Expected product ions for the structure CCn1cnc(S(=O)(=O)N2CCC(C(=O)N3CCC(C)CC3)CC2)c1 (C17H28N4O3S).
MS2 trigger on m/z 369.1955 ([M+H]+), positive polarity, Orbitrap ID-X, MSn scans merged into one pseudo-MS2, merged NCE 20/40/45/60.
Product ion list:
[56.0494,0.23] (C3H6N+)
[82.0650,0.11] (C5H8N+)
[100.1119,0.36] (C6H14N+)
[177.0329,0.58]
[188.0488,0.33] (C6H10N3O2S+)
[242.0959,0.28] (C10H16N3O2S+)
[270.0907,0.22] (C11H16N3O3S+)
[369.1947,1.00] (C17H29N4O3S+)
